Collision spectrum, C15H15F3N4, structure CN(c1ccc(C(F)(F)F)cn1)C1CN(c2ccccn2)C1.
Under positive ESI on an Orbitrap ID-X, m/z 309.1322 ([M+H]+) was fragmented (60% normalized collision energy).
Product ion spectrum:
mz,intensity,formula
78.0334,6,C5H4N+
96.0439,11,
106.0646,7,C7H8N+
110.0594,3,
116.0490,9,C8H6N+
118.0521,5,C7H6N2+
132.0677,12,C8H8N2+
133.0755,100,C8H9N2+
134.0596,12,
200.0555,4,C9H7F3N2+
201.0632,3,C9H8F3N2+
215.0786,8,C10H10F3N2+
